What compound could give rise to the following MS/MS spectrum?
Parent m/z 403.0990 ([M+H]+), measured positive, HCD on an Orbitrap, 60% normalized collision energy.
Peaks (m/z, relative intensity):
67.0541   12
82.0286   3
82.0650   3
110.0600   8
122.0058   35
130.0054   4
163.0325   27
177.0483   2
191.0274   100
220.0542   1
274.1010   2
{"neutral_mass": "402.0917", "precursor_ion": "C19H20ClN4O2S+", "fragments": "191.0274 C9H7N2OS+, 163.0325 C8H7N2S+, 130.0054 C5H5ClNO+, 110.0600 C6H8NO+, 67.0541 C5H7+", "formula": "C19H19ClN4O2S", "rdbe": "12", "groups": "amide, pyridine, piperidine, thiophene, pyrazole, aryl chloride", "smiles": "c1(OC2CCCN(C(=O)c3cc(-c4cccs4)nn3C)C2)ccncc1Cl"}
